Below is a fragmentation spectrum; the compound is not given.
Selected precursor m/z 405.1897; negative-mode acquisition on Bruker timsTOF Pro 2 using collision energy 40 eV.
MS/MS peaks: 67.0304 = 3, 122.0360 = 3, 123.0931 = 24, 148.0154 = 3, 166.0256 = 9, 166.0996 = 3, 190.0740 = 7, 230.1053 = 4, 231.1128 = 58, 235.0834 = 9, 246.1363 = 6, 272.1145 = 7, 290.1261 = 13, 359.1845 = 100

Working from [M+HCOO]-: M = 405.1897 - 44.9982 = 360.1915 Da.
Of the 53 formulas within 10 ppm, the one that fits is C17H24N6O3 (+1.4 ppm, RDBE 9).
Annotated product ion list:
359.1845 C17H23N6O3-, loss of formic acid from the adduct (CH2O2)
272.1145 C13H14N5O2-, loss of C5H11NO3
246.1363 C12H16N5O-, loss of C6H9NO4
235.0834 C10H11N4O3-, loss of C8H14N2O2
230.1053 C11H12N5O-, loss of C7H13NO4
190.0740 C8H8N5O-, loss of C10H17NO4
123.0931 C7H11N2-, loss of C11H14N4O5
Name: 1-tert-butyl-N-{1-[2-(morpholin-4-yl)-2-oxoethyl]-1H-pyrazol-4-yl}-1H-pyrazole-4-carboxamide; Formula: C17H24N6O3; SMILES: CC(C)(C)n1cc(C(=O)Nc2cnn(CC(=O)N3CCOCC3)c2)cn1
